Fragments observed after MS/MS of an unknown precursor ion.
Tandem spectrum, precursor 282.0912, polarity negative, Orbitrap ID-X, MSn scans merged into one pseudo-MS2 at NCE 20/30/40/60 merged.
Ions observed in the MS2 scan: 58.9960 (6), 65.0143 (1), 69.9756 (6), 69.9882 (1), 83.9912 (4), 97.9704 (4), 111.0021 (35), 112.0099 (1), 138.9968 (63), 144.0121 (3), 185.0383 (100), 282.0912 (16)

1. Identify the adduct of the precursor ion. [M-H]-
2. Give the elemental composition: C12H17N3O3S
3. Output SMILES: CCOC(=O)c1sc(NC(=O)NCC2CC2)nc1C
